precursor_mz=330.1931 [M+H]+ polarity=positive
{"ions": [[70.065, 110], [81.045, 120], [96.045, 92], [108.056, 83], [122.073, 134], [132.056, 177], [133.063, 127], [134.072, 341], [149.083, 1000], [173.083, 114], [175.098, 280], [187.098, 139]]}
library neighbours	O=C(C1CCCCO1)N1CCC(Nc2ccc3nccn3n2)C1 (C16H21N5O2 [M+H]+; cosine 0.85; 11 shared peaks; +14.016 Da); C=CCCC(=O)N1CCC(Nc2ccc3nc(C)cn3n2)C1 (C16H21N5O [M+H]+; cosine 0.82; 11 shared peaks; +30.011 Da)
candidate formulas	C17H23N5O2 (+2.0 ppm), C9H28ClN9S (-5.7 ppm), C14H24F5N3 (-9.8 ppm); 26 CHNOPSFCl formulas within 10 ppm
formula	C17H23N5O2
diagnostic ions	70.065 = pyrrolinium (proline/pyrrolidine immonium)
smiles	Cc1cn2nc(NC3CCN(C(=O)C4CCCOC4)C3)ccc2n1
instrument	Bruker timsTOF Pro 2
collision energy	60 eV
ccs	184.8
